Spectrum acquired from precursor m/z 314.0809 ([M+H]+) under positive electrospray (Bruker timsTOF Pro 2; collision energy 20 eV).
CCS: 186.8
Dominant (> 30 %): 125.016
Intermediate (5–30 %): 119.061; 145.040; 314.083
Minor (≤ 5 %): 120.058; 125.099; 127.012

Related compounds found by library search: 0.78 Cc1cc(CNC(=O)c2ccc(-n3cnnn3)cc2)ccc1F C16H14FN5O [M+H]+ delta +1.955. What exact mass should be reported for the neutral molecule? 313.0730. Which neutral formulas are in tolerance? C18H13F2NS (-0.2 ppm), C15H12ClN5O (+1.9 ppm), C11H18F2NO3PS (+7.4 ppm), C11H18Cl2FN3O2 (-7.6 ppm); 61 CHNOPSFCl formulas within 10 ppm. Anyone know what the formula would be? C15H12ClN5O. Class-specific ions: 125.016 = chlorobenzyl. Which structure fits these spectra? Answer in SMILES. O=C(NCc1ccc(Cl)cc1)c1cccc(-n2cnnn2)c1.
